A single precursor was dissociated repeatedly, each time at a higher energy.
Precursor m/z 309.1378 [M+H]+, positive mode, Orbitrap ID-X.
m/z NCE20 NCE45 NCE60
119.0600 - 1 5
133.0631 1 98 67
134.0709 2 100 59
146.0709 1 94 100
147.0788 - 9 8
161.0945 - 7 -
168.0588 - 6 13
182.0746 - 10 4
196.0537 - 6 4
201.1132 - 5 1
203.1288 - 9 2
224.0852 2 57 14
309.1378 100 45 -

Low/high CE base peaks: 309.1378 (C14H21N4O2S+) / 146.0709 (C8H8N3+).
Question: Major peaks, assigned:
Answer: 146.0709 C8H8N3+; 134.0709 C7H8N3+; 133.0631 C7H7N3+
Question: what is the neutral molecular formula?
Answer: C14H20N4O2S
Question: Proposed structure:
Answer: CCCS(=O)(=O)N1CCN(c2nc3ccccc3[nH]2)CC1
